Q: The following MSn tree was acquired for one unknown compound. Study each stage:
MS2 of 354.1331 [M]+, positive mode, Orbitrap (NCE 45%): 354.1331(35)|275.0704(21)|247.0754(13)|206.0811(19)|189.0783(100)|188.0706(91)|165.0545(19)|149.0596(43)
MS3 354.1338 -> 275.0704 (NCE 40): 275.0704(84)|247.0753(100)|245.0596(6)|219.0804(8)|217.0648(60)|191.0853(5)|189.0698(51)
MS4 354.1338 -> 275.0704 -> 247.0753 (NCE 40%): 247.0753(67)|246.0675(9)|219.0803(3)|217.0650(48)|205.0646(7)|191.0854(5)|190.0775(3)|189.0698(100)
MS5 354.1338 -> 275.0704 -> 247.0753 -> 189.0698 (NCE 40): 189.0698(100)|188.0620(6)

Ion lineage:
C20H20NO5+ -(C2H9NO2)-> C18H11O3+ -(CO)-> C17H11O2+ -(C2H2O2)-> C15H9+
- What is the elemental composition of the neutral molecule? C20H20NO5+
- Superclass/class: Alkaloids and derivatives > Protoberberine alkaloids and derivatives
- Compound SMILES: C[N+]12CCc3cc4c(cc3C1(O)Cc1ccc3c(c1C2)OCO3)OCO4
- What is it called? Hydroprotopine
